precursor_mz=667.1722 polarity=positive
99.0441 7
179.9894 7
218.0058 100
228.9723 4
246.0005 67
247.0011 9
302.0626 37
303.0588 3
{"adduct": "[2M+H]+", "formula": "C12H19N3O4S2", "fragments": "302.0626 C11H16N3O3S2+, 179.9894 C3H6N3O2S2+, 99.0441 C5H7O2+", "smiles": "COC1CC1C(=O)Nc1ncc(S(=O)(=O)NC(C)(C)C)s1", "instrument": "Bruker timsTOF Pro 2", "collision_energy": "60 eV", "ccs": "260.1"}
